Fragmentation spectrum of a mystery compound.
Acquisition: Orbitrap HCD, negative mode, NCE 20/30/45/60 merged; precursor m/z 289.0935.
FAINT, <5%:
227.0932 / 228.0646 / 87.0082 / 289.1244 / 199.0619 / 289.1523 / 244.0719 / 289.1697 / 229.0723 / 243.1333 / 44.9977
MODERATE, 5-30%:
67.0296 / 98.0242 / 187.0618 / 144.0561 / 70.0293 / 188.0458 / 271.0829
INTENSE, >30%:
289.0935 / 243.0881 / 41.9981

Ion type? [M-H]-. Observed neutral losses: H2O (water) to 271.0829, CH2O2 (formic acid (or H2O + CO)) to 243.0881. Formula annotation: C13H14N4O4. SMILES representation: C(=O)(NCC(C)(O)C(=O)O)c1ccc(-n2ccnc2)nc1.
